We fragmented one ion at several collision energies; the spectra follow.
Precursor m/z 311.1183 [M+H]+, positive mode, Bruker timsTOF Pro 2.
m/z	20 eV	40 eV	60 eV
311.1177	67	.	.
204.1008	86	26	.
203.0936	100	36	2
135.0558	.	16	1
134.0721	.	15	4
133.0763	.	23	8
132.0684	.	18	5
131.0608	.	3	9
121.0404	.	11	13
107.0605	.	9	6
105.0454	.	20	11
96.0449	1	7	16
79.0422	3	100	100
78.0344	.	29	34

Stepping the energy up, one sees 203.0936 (C10H11N4O+) lose its lead to 79.0422 (C5H5N+).
{"fragments": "203.0936 C10H11N4O+; 96.0449 C5H6NO+; 79.0422 C5H5N+; 78.0344 C5H4N+", "formula": "C13H18N4O3S", "smiles": "c1ccncc1Oc1c(NS(=O)(=O)CCC)c(C)nn1C"}
